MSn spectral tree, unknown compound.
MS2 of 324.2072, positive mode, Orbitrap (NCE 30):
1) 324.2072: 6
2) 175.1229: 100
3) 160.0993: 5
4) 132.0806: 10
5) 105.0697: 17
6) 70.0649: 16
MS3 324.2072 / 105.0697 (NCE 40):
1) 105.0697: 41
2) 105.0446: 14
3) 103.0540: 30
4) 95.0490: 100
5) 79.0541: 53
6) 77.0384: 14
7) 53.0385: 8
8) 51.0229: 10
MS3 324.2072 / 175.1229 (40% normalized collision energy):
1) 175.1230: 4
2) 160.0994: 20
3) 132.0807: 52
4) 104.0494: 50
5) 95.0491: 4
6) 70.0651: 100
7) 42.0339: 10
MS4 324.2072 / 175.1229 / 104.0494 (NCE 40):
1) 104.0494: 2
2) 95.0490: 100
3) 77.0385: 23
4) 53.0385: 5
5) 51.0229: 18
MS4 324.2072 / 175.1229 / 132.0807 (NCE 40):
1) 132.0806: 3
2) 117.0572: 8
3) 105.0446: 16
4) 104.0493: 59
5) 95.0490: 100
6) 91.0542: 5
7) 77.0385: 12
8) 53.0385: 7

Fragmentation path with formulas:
C20H26N3O+, minus C12H17N3O gives C8H9+
C20H26N3O+, minus C9H11NO gives C11H15N2+, minus C4H9N gives C7H6N+
C20H26N3O+, minus C9H11NO gives C11H15N2+, minus C2H5N gives C9H10N+
Adduct: [M+H]+
Formula: C20H25N3O
Smiles: N(Cc1ccc(C)cc1)C(=O)CN1CCN(c2ccccc2)CC1
